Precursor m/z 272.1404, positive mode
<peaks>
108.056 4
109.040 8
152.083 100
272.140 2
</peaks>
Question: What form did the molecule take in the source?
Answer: [M+H]+
Question: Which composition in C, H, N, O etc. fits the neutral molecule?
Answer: C15H17N3O2
Question: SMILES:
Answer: CC1c2ccccc2OCCN1C(=O)c1ccn(C)n1
Question: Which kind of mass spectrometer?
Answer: Bruker timsTOF Pro 2
Question: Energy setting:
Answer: 20 eV
Question: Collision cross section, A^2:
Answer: 160.1
